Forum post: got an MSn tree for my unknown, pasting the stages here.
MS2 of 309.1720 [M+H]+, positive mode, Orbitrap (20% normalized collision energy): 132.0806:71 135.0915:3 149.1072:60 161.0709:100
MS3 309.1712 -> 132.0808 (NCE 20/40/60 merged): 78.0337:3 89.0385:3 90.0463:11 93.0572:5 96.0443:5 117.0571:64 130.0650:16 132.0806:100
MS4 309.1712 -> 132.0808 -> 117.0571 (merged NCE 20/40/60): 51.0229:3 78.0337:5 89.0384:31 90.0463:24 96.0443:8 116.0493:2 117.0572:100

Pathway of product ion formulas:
C18H21N4O+ -(C9H11N3O)-> C9H10N+ -(CH3)-> C8H7N+
formula: C18H20N4O
smiles: n1c(NC(=O)NC(c2ccccn2)C2CC2)ccc2c1CCC2
